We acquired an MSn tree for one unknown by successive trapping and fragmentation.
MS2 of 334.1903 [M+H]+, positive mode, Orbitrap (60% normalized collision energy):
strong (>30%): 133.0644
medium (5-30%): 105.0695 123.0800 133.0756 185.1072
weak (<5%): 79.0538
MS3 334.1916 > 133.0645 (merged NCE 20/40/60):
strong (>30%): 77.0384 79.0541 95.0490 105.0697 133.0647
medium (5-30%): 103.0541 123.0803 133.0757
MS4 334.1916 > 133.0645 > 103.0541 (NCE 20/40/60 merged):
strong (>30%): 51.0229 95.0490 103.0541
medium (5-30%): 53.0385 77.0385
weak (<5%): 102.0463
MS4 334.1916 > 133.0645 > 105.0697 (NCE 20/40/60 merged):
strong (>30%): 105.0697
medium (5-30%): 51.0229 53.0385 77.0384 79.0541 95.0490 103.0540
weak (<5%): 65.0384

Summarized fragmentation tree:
C21H24N3O+ -(C12H15N3)-> C9H9O+ -(CH2O)-> C8H7+
C21H24N3O+ -(C12H15N3)-> C9H9O+ -(CO)-> C8H9+
FORMULA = C21H23N3O
SMILES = Cc1ccc(C(=O)N2CCCC(c3nc4ccccc4[nH]3)C2)cc1C
